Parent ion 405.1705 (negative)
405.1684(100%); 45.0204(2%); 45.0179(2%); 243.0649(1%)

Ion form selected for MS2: [M-H]-
What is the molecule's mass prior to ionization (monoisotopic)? 406.1780
Suggest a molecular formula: C25H26O5
From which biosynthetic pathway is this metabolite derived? Shikimates and Phenylpropanoids / Isoflavonoids / Isoflavones
Best-matching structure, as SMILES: c12occ(-c3ccc(O)c(CC=C(C)C)c3)c(=O)c1c(O)cc(O)c2CC=C(C)C
Which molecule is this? isolupalbigenin
Which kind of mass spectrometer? Orbitrap ID-X
Collision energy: NCE 20%
